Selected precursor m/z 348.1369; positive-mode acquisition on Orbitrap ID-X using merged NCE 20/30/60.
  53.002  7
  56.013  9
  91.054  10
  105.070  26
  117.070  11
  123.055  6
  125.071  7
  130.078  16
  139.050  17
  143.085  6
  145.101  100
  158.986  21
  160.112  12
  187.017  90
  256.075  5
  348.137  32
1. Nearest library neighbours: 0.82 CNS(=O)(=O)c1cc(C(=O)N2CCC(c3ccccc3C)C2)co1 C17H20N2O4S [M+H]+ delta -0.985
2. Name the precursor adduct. [M+H]+
3. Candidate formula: C17H21N3O3S
4. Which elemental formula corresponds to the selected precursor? C17H22N3O3S+
5. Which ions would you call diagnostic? 91.054 = benzyl/tropylium
6. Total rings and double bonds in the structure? 9
7. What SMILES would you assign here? n12ncc(S(=O)(=O)N3CCCC3c3cccc(C)c3)c1OCCC2
